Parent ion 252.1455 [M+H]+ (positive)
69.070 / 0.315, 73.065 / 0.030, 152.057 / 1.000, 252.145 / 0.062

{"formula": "C11H17N5O2", "smiles": "COC(C)(C)CCn1cnc2c(nnn2C)c1=O", "instrument": "Orbitrap ID-X", "collision_energy": "30% (normalized)"}
